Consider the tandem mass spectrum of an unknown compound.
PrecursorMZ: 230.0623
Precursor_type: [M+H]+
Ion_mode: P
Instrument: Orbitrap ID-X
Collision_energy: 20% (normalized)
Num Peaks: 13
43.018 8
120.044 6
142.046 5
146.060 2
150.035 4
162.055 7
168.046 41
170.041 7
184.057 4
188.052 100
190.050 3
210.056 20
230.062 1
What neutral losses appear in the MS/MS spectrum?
FH (hydrogen fluoride) to 210.056; C2H2O (ketene) to 188.052
From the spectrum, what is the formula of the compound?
C10H9F2NO3
Tentative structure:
CC(=O)Nc1ccccc1C(F)(F)C(=O)O
